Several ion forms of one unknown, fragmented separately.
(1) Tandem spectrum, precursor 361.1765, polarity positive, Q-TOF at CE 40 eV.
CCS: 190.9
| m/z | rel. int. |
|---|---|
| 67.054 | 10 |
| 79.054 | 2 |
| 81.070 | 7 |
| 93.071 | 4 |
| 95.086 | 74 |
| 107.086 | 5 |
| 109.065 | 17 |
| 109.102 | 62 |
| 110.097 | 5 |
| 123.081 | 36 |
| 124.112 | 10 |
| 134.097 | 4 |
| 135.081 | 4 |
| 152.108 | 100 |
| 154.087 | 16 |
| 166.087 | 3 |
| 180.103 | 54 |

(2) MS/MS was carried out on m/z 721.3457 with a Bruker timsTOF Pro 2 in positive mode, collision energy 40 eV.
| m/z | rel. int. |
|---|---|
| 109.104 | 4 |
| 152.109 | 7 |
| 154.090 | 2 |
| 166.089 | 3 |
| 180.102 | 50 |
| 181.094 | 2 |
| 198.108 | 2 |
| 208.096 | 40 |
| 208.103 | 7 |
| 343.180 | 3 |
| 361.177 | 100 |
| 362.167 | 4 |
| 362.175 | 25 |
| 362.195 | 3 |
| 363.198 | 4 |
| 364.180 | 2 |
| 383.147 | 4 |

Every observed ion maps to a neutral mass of 360.1692 from 361.1765 as [M+H]+, 360.1692 from 721.3457 as [2M+H]+.
Formula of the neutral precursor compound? C19H24N2O5. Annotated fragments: from the [2M+H]+ precursor, 361.177 C19H25N2O5+, 208.096 C11H14NO3+, 180.102 C10H14NO2+, 152.109 C9H14NO+. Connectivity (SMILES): COc1cc(NC(=O)CN2C(=O)CC3(CCCCC3)C2=O)cc(OC)c1.
